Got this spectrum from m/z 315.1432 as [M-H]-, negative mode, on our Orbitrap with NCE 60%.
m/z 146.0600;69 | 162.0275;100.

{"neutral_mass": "316.1511", "formula": "C14H19F3N4O", "rdbe": "6", "groups": "amide, pyrrolidine, pyrimidine, trifluoromethyl", "smiles": "n1cnc(N2CCC(C(=O)NC(C)(C)C)C2)cc1C(F)(F)F"}
